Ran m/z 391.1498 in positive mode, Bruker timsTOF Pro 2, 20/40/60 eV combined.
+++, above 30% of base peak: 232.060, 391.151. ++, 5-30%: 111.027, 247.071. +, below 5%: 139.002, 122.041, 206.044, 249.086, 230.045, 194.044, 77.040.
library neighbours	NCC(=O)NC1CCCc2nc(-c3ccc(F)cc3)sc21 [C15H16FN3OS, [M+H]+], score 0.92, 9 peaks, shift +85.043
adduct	[M+H]+
candidate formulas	C13H29ClFN4O2PS (+1.0 ppm), C20H23FN2O3S (+3.0 ppm), C14H28ClFN2O5S (+8.6 ppm); 137 CHNOPSFCl formulas within 10 ppm
formula	C20H23FN2O3S
fragments	247.071 C13H12FN2S+, 232.060 C13H11FNS+
smiles	CC(C)(CC(=O)O)CC(=O)NC1CCCc2nc(-c3ccc(F)cc3)sc21
